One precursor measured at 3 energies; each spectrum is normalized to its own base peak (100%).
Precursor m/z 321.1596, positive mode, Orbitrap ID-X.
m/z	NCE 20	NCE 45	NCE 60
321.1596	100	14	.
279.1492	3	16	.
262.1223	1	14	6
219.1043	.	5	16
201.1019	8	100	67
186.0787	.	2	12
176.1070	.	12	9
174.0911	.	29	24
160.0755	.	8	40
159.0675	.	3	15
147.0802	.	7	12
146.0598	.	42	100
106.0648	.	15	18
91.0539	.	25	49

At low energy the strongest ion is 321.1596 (C20H21N2O2+), but at high energy 146.0598 (C9H8NO+) outgrows it.
{"adduct": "[M+H]+", "fragments": "279.1492 C18H19N2O+, 262.1223 C18H16NO+, 219.1043 C16H13N+, 201.1019 C12H13N2O+, 186.0787 C11H10N2O+, 176.1070 C11H14NO+, 174.0911 C11H12NO+, 160.0755 C10H10NO+", "formula": "C20H20N2O2", "smiles": "COc1ccc2c(c1)C1=NN(C(C)=O)C(c3ccccc3)C1CC2"}
